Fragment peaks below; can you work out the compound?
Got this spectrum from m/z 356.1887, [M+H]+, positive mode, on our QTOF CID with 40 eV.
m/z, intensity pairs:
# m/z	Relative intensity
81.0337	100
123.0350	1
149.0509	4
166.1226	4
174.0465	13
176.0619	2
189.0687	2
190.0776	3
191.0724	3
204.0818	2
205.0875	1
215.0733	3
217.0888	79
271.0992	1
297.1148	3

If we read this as [M+H]+, the neutral should be 356.1887 - 1.0073 = 355.1814 Da.
Mass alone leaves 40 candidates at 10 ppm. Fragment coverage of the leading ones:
C19H22FN5O +1.6 ppm, 100%
C17H27FN3O2P -3.0 ppm, 96%
C19H25N5S -4.6 ppm, 94%
C22H21N5 +4.9 ppm, 98%
C19H22FN5O (+1.6 ppm, RDBE 11) gives the best fit to the product ions.
Proposed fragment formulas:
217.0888 C11H10FN4+, loss of C8H13NO
215.0733 C11H8FN4+, loss of C8H15NO
174.0465 C9H5FN3+, loss of C10H18N2O
166.1226 C10H16NO+, loss of C9H7FN4
81.0337 C5H5O+, loss of C14H18FN5
Fragment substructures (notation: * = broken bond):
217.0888 *CCNc1ccnc(-c2ccc(F)cn2)n1
215.0733 *CCNc1ccnc(-c2ccc(F)cn2)n1
174.0465 *c1ccnc(-c2ccc(F)cn2)n1
166.1226 *CCN(Cc1ccco1)C(C)C
What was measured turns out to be CC(C)N(CCNc1ccnc(-c2ccc(F)cn2)n1)Cc1ccco1, i.e. C19H22FN5O.
